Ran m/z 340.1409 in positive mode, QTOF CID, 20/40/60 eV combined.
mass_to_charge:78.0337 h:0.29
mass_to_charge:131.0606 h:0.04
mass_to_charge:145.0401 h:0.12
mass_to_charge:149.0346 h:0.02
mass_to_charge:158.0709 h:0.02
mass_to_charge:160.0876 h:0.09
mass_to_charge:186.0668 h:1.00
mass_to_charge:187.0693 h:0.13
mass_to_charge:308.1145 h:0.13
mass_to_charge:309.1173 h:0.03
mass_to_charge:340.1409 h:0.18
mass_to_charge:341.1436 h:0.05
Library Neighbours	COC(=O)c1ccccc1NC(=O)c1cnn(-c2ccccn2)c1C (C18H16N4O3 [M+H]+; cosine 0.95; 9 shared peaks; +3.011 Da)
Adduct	[M+H]+
Candidate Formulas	C17H17N5O3 (+1.4 ppm), C13H25NO7S (-4.6 ppm), C14H18F5N3O (-10.0 ppm); 49 CHNOPSFCl formulas within 10 ppm
Formula	C17H17N5O3
Smiles	COC(=O)c1cc(NC(=O)c2cnn(-c3ccccn3)c2C)cn1C
